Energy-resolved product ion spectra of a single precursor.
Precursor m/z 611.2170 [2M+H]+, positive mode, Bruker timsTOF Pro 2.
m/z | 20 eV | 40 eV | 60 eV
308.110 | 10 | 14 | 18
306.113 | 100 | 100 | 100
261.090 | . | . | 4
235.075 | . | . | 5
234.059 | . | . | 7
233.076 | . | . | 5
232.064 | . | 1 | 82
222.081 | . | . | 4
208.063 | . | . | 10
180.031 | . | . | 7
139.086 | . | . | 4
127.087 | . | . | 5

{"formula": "C14H16ClN5O", "smiles": "C12CN(c3ncc(Cl)c(C)c3C#N)CCC1N(C)C(=O)N2", "name": "2-[(3aR,7aS)-1-methyl-2-oxo-octahydro-1H-imidazo[4,5-c]pyridin-5-yl]-5-chloro-4-methylpyridine-3-carbonitrile"}
